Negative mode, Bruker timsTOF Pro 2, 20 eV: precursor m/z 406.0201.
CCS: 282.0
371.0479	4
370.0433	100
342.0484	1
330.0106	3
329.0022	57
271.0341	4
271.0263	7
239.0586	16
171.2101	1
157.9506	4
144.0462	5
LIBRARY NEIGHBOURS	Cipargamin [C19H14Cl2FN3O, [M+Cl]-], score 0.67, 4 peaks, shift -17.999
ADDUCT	[M+Cl]-
FORMULA	C16H13N5O2S2
FRAGMENTS	370.0433 C16H12N5O2S2-
NEUTRAL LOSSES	ClH (hydrogen chloride) to 370.0433
GROUPS	amide, thioether, benzene ring
NAME	4-oxo-1-phenyl-N-[5-(prop-2-en-1-ylsulfanyl)-1,3,4-thiadiazol-2-yl]-1,4-dihydropyridazine-3-carboxamide
SMILES	C=CCSc1nnc(NC(=O)c2nn(-c3ccccc3)ccc2=O)s1
